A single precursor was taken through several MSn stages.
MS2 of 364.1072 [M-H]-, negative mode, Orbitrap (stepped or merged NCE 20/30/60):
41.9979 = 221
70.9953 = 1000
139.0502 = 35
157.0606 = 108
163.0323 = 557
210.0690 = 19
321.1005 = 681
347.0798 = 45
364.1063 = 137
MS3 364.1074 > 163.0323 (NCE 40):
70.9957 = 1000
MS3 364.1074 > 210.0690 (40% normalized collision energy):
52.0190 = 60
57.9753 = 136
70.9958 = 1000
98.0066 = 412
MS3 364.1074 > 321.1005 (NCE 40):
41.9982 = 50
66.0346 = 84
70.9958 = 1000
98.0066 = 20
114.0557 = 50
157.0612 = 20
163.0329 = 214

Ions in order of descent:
C15H18N5O4S- -(C7H11N3O4)-> C8H7N2S-
C15H18N5O4S- -(CHNO)-> C14H17N4O3S-
1. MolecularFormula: C15H19N5O4S
2. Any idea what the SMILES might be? Cc1nc(-n2cccc2)sc1C(=O)NC(CCCNC(N)=O)C(=O)O
3. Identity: EiM08-09953
